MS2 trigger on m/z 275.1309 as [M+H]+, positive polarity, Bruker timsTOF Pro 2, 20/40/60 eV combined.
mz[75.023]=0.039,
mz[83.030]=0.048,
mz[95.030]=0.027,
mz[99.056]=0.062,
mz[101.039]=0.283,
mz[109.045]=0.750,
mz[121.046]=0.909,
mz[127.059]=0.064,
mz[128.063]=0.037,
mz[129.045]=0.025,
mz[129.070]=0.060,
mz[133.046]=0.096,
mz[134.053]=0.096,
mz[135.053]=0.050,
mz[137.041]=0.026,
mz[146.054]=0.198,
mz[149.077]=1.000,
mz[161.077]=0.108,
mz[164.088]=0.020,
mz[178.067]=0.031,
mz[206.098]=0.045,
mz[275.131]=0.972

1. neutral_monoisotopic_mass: 274.1230
2. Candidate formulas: C14H15FN4O (+2.3 ppm), C15H24Cl2 (-6.9 ppm), C9H15F5N4 (+7.1 ppm), C9H21F2N2O3P (-7.9 ppm); 21 CHNOPSFCl formulas within 10 ppm
3. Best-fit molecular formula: C14H15FN4O
4. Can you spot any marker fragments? 109.045 = fluorobenzyl
5. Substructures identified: amide; benzene ring; aryl fluoride
6. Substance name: N-{[1-(4-fluorophenyl)cyclopropyl]methyl}-2-(1H-1,2,3-triazol-1-yl)acetamide
7. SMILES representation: O=C(Cn1ccnn1)NCC1(c2ccc(F)cc2)CC1
